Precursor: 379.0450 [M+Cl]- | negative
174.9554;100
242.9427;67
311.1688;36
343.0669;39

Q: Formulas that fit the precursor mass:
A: C13H14F2N4O3S (+0.4 ppm), C10H15F3N4O4S (-2.9 ppm), C23H14ClF (-3.5 ppm); 54 CHNOPSFCl formulas within 5 ppm
Q: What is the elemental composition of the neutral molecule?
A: C13H14F2N4O3S
Q: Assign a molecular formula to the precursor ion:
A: C13H14ClF2N4O3S-
Q: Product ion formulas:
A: 343.0669 C13H13F2N4O3S-
Q: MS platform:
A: Orbitrap ID-X
Q: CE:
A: 15% (normalized)
